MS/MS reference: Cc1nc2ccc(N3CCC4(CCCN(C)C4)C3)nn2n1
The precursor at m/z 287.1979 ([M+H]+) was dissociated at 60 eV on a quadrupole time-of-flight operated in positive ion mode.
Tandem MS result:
[66.0344:8] <C4H4N+>; [77.0393:16] <C6H5+>; [79.0301:11]; [79.0552:12] <C6H7+>; [80.0505:13] <C5H6N+>; [91.0549:13] <C7H7+>; [93.0453:18]; [94.0654:15] <C6H8N+>; [96.0812:19] <C6H10N+>; [108.0812:8] <C7H10N+>; [110.0967:21] <C7H12N+>; [121.0513:15] <C5H5N4+>; [122.0715:8]; [124.1126:14] <C8H14N+>; [134.0592:16] <C6H6N4+>; [135.0669:62] <C6H7N4+>; [160.0622:9] <C7H6N5+>; [162.0779:100] <C7H8N5+>; [176.0935:9] <C8H10N5+>; [212.0933:8] <C11H10N5+>
